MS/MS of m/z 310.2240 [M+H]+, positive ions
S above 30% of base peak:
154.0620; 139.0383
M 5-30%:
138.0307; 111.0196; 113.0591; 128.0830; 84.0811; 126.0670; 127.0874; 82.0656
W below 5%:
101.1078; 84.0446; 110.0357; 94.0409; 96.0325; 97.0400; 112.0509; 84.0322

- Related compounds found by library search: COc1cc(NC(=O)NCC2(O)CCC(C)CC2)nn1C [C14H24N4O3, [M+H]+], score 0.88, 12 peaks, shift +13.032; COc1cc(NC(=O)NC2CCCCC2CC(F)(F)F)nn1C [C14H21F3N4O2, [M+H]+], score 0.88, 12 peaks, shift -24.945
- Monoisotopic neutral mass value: 309.2165
- Which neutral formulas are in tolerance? C15H27N5O2 (+0.8 ppm), C10H28ClN9 (+3.6 ppm), C14H32ClN3O2 (-5.1 ppm), C13H26F3N5 (+8.7 ppm), C15H32FNO2S (+9.5 ppm); 8 CHNOPSFCl formulas within 10 ppm
- Top-ranked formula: C15H27N5O2
- Determine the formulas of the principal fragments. 154.0620 C6H8N3O2+; 139.0383 C5H5N3O2+; 138.0307 C5H4N3O2+
- Enter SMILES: COc1cc(NC(=O)NCC2CCN(C(C)(C)C)C2)nn1C
- Which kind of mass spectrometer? Bruker timsTOF Pro 2
- CE: 60 eV
- Collision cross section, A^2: 177.4
